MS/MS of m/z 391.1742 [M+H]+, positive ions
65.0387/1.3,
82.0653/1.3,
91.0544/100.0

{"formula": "C20H21F3N4O", "fragments": "91.0544 C7H7+", "smiles": "Cc1nc(C(=O)N2CC3CN(Cc4ccccc4)CC3C2)cc(C(F)(F)F)n1", "instrument": "Orbitrap ID-X", "collision_energy": "45% (normalized)"}
